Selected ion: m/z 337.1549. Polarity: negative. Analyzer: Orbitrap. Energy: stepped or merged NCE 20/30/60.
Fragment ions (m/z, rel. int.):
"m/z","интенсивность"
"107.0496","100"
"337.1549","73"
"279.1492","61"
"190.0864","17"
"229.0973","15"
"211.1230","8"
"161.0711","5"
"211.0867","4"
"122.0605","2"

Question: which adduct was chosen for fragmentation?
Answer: [M-H]-
Question: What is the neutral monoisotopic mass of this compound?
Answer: 338.1630
Question: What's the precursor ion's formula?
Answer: C20H21N2O3-
Question: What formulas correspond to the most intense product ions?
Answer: 279.1492 C18H19N2O-, 229.0973 C13H13N2O2-, 211.1230 C14H15N2-, 211.0867 C13H11N2O-, 161.0711 C9H9N2O-, 107.0496 C7H7O-
Question: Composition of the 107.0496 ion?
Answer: C7H7O-
Question: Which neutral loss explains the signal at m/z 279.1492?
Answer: C2H2O2
Question: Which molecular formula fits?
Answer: C20H22N2O3
Question: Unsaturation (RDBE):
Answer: 11
Question: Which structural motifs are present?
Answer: amide, benzene ring
Question: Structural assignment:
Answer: Cc1ccc(NC(=O)COc2ccccc2C)cc1NC(=O)C1CC1
Question: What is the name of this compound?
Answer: N-(2-methyl-5-{[(2-methylphenoxy)acetyl]amino}phenyl)cyclopropanecarboxamide
